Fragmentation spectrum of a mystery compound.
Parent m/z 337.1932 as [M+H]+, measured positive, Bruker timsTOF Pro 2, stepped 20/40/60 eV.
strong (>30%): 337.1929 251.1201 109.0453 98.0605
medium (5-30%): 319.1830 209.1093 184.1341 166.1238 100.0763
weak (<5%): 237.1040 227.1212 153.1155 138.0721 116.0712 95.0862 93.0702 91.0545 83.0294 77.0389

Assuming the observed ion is [M+H]+, M is 337.1932 - 1.0073 = 336.1859 Da.
At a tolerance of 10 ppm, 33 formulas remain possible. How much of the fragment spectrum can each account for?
C18H25FN2O3 +3.0 ppm, 100%
C12H26FN6O2P +6.1 ppm, 96%
C11H22F2N8O2 +7.6 ppm, 96%
The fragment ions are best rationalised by C18H25FN2O3 (delta +3.0 ppm, RDBE 7).
How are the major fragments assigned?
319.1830 C18H24FN2O2+, loss of water (H2O)
251.1201 C13H16FN2O2+, loss of C5H10O
109.0453 C7H6F+, loss of C11H20N2O3; fluorobenzyl
100.0763 C5H10NO+, loss of C13H16FNO2; methylene-morpholinium
98.0605 C5H8NO+, loss of C13H18FNO2
Which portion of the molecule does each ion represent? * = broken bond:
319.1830 *C1CCCC1C1COCCN1CC(=O)NCc1ccc(F)cc1
251.1201 *C1COCCN1CC(=O)NCc1ccc(F)cc1
109.0453 *Cc1ccc(F)cc1
100.0763 *CN1CCOCC1*
Compound: O=C(CN1CCOCC1C1CCCC1O)NCc1ccc(F)cc1; Formula: C18H25FN2O3
